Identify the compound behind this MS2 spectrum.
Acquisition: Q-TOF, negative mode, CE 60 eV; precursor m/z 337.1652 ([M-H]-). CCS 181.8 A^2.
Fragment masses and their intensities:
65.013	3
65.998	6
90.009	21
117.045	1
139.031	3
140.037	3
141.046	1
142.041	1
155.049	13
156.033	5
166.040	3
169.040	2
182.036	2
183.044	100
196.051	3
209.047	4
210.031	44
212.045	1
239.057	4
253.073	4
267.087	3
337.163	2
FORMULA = C19H22N4O2
GROUPS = amide; benzene ring; pyrazole; pyrimidine
SMILES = CC1CCCC(C)N(C(=O)c2c[nH]n3c2nc(=O)c2ccccc23)C1
